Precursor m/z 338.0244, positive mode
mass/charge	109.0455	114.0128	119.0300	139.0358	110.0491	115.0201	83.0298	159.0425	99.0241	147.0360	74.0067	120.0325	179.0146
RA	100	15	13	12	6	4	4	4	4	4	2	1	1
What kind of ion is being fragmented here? [M+H]+
Candidate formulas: C11H10F3N3O2S2 (+1.4 ppm), C13H11ClF3NO2S (+6.0 ppm), C9HF6N7O (+7.3 ppm), C7H8ClF4N5O4 (-8.8 ppm); 101 CHNOPSFCl formulas within 10 ppm
Molecular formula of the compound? C11H10F3N3O2S2
Identify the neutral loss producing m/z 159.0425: C3H5N3O2S2
Annotated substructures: sulfonamide; benzene ring; trifluoromethyl
Structure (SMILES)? CN(c1nncs1)S(=O)(=O)c1ccc(CC(F)(F)F)cc1
MS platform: Bruker timsTOF Pro 2
Which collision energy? 60 eV
CCS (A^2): 166.6
